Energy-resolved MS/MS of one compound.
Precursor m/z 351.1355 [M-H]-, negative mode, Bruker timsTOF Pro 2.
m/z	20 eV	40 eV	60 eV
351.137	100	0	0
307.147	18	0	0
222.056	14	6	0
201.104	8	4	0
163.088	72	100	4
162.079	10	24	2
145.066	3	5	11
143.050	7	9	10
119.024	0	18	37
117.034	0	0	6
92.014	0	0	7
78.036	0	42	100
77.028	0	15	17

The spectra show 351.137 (C20H19N2O4-) as the strongest signal at low energy, with 78.036 (C5H4N-) taking its place at high energy.
Deduce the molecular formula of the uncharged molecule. C20H20N2O4
Compound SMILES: C(CC)N(C(=O)c1cc(C(=O)O)ccn1)C(C)c1cc2ccccc2o1
